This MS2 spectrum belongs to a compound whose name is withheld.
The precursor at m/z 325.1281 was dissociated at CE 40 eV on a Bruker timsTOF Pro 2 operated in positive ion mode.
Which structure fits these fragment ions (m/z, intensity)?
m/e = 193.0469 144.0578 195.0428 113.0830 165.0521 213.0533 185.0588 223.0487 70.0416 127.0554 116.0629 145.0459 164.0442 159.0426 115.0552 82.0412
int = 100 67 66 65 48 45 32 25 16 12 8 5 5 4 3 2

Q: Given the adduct [M+H]+, what is the neutral mass? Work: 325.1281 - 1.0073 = 324.1208 Da.
Mass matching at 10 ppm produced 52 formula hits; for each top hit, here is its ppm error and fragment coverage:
C12H16F4N4O2 -0.4 ppm, 100%
C10H13FN10O2 +0.4 ppm, 100%
C15H15F3N4O +3.2 ppm, 100%
C13H12N10O +3.9 ppm, 100%
Peak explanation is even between C15H15F3N4O and C13H12N10O. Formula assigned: C15H15F3N4O (+3.2 ppm, RDBE 9).
Can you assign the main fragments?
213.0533 C11H8F3O+, loss of C4H8N4
195.0428 C11H6F3+, loss of C4H10N4O
193.0469 C11H7F2O+, loss of C4H9FN4
185.0588 C10H8F3+, loss of C5H8N4O
113.0830 C4H9N4+, loss of C11H7F3O
Conclusion: N-methyl-N-[(4H-1,2,4-triazol-3-yl)methyl]-2-[3-(trifluoromethyl)phenyl]cyclopropane-1-carboxamide, C15H15F3N4O, CN(Cc1nnc[nH]1)C(=O)C1CC1c1cccc(C(F)(F)F)c1.
